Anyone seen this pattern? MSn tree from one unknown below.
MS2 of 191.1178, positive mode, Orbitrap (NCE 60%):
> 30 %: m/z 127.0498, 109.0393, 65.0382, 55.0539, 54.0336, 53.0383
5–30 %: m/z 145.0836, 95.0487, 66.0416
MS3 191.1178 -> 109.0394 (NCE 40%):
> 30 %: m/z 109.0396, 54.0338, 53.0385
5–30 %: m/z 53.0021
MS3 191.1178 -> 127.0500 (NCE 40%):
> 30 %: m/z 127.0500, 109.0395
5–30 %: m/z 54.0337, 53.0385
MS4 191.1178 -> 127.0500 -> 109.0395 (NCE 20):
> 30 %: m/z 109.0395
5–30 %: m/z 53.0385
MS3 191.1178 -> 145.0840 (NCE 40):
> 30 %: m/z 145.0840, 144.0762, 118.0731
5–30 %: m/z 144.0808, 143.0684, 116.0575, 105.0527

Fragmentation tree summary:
C11H15N2O+ -(C6H10)-> C5H5N2O+
1. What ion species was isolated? [M+H-H2O]+
2. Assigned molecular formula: C11H16N2O2
3. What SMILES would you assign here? Cc1cc(C(=O)O)nn1C1CCCCC1
